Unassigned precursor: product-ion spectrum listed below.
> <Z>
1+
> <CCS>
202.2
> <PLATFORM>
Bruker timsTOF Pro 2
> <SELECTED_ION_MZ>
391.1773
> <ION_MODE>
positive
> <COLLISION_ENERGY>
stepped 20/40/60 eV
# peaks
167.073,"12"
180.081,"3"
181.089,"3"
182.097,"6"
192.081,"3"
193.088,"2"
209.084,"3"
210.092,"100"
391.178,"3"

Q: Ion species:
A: [M+H]+
Q: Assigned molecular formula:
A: C22H22N4O3
Q: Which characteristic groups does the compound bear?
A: amide; benzene ring; pyridine; pyrazole
Q: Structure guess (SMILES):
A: n1c(C(=O)N(CC)C(c2cccnc2)c2ccc3c(c2)CCO3)cc2n1CCO2
